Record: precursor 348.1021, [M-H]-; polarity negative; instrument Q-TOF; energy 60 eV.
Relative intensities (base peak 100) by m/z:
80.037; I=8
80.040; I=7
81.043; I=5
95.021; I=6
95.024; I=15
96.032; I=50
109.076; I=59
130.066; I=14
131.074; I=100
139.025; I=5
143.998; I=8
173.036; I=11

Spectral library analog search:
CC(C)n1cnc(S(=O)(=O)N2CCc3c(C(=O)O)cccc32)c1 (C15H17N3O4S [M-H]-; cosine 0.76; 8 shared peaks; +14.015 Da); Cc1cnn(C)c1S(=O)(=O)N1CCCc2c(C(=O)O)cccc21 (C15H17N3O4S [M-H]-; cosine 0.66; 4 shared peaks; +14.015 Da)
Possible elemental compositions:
C11H17ClF5N5 (+0.3 ppm), C16H19N3O4S (-0.7 ppm), C14H21FNO6P (+0.9 ppm), C11H26Cl2N3O3P (+1.4 ppm); 88 CHNOPSFCl formulas within 10 ppm
Which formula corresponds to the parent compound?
C16H19N3O4S
In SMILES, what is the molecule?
CCn1cc(S(=O)(=O)N2CCCc3c(C(=O)O)cccc32)nc1C
Molecule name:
1-[(1-ethyl-2-methyl-1H-imidazol-4-yl)sulfonyl]-1,2,3,4-tetrahydroquinoline-5-carboxylic acid
